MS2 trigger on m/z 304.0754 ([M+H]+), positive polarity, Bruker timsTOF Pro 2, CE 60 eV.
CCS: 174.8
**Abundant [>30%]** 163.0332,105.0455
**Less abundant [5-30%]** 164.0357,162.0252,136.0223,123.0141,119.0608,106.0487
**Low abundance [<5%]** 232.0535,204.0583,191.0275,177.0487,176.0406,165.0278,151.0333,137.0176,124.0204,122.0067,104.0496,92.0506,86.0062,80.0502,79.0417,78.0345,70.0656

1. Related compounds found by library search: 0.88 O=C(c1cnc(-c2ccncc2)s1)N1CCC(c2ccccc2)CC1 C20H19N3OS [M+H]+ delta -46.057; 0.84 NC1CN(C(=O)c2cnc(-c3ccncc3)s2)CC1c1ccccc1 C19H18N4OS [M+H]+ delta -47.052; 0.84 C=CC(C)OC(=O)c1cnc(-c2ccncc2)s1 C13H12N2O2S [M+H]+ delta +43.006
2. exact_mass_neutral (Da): 303.0678
3. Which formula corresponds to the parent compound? C14H13N3O3S
4. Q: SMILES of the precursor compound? O=C(O)C1CCCN1C(=O)c1cnc(-c2ccncc2)s1
